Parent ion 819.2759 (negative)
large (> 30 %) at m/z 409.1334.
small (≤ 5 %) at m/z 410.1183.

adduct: [2M-H]-
formula: C21H22N4O3S
instrument: Bruker timsTOF Pro 2
collision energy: 20 eV
ccs: 273.2
